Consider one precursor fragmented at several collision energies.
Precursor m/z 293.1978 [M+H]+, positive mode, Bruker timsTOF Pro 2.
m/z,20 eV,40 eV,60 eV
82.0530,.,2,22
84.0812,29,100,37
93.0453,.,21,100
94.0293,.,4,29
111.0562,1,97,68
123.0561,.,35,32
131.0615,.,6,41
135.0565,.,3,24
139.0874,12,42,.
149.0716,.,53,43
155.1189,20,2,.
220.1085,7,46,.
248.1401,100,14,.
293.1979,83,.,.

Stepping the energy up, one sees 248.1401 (C13H18N3O2+) lose its lead to 93.0453 (C5H5N2+).
1. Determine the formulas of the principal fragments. 248.1401 C13H18N3O2+, 220.1085 C11H14N3O2+, 155.1189 C8H15N2O+, 149.0716 C8H9N2O+, 139.0874 C7H11N2O+, 135.0565 C7H7N2O+, 131.0615 C8H7N2+, 123.0561 C6H7N2O+
2. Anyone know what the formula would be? C15H24N4O2
3. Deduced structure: CCNC(=O)N1CCC(Nc2cccc(OCC)n2)CC1
